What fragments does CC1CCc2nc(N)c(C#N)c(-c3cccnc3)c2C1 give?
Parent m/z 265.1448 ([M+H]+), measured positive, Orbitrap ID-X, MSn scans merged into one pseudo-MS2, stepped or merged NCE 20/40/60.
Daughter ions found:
- Dominant, over 30%: 265.145 [C16H17N4+]
- Intermediate, 5 to 30%: 179.061 [C12H7N2+] 196.087 [C12H10N3+] 206.072 [C13H8N3+] 208.075 [C12H8N4+] 222.090 [C13H10N4+] 223.098 [C13H11N4+] 249.114 [C15H13N4+]
